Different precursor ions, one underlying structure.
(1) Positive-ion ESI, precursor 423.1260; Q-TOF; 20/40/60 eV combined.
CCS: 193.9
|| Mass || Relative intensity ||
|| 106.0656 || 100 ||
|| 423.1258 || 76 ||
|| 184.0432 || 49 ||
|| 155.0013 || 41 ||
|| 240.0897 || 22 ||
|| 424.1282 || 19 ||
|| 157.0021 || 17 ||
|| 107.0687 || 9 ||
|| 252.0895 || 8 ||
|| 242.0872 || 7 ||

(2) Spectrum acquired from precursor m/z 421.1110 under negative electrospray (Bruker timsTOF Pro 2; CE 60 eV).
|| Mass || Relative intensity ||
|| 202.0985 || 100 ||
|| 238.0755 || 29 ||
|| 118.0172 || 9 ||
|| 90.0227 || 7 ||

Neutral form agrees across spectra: 422.1187 from 423.1260 as [M+H]+, 422.1183 from 421.1110 as [M-H]-.
Formula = C19H23ClN4O3S
Fragments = from the [M+H]+ precursor, 252.0895 C12H15ClN3O+, 240.0897 C11H15ClN3O+, 184.0432 C8H10NO2S+, 155.0013 C6H4ClN2O+, 106.0656 C7H8N+
Smiles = CS(=O)(=O)Nc1ccc(CNc2ncc(C(=O)N3CCCCC3)cc2Cl)cc1
